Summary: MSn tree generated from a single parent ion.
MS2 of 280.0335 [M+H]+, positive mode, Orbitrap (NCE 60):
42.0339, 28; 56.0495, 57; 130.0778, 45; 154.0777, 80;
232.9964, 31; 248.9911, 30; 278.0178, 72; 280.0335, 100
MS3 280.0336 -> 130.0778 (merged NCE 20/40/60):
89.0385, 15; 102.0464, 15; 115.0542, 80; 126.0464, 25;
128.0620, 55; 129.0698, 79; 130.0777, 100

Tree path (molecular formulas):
C13H15BrNO+ -(C3H5BrNO)-> C10H10+
Formula	C13H14BrNO
Name	6-Bromospiro[indene-2,4'-piperidin]-1(3H)-one
Smiles	O=C1c2cc(Br)ccc2CC12CCNCC2
